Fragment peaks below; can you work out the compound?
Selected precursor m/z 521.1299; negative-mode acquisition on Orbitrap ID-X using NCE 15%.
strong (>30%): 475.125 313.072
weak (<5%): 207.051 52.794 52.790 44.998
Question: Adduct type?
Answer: [M+HCOO]-
Question: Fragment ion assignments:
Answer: 475.125 C23H23O11-, 313.072 C17H13O6-, 44.998 CHO2-
Question: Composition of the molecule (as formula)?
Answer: C23H24O11
Question: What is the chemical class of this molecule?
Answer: Flavonoids
Question: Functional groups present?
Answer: phenol, alcohol, methoxy, glycoside, benzene ring
Question: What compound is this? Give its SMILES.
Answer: COc1ccc(-c2cc(=O)c3c(O)c(OC)c(OC4OC(CO)C(O)C(O)C4O)cc3o2)cc1
Question: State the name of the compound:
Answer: linaroside
